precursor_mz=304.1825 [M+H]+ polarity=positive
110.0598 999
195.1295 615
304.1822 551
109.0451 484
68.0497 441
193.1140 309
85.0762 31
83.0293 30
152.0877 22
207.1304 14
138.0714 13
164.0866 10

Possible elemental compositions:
C17H22FN3O (+1.8 ppm), C14H23F2N3O2 (-2.0 ppm), C7H20F3N9O (+3.1 ppm), C12H22F5N3 (+6.1 ppm); 16 CHNOPSFCl formulas within 10 ppm
What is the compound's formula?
C17H22FN3O
Calculated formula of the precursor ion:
C17H23FN3O+
Major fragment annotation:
195.1295 C11H16FN2+, 193.1140 C11H14FN2+, 110.0598 C6H8NO+, 109.0451 C7H6F+, 85.0762 C4H9N2+, 68.0497 C4H6N+
Structure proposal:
Cc1noc(C)c1CN1CCN(Cc2ccccc2F)CC1
Instrument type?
Bruker timsTOF Pro 2
Energy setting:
20/40/60 eV combined
Collision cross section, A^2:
175.2
